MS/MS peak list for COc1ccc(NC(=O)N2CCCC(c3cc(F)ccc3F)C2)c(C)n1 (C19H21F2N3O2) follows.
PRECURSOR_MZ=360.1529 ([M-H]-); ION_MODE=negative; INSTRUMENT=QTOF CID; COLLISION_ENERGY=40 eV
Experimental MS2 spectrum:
tall [>30%]: 122.049
medium [5-30%]: 149.037, 137.073
short [<5%]: 127.037, 148.028
CCS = 189.6
